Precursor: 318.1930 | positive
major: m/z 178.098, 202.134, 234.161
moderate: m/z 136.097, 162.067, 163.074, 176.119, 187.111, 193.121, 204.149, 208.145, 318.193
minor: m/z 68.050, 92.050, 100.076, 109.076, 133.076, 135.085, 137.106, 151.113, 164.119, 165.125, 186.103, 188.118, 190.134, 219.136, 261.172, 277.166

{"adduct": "[M+H]+", "neutral_mass": "317.1852", "candidate_formulas": "C8H25ClFN9O (+0.8 ppm), C16H23N5O2 (+1.7 ppm), C14H22F3N5 (+9.4 ppm); 15 CHNOPSFCl formulas within 10 ppm", "formula": "C16H23N5O2", "smiles": "COC1CC(c2nnc(C)o2)N(c2cc(C)nc(C(C)C)n2)C1", "instrument": "Bruker timsTOF Pro 2", "collision_energy": "40 eV", "ccs": "179.1"}
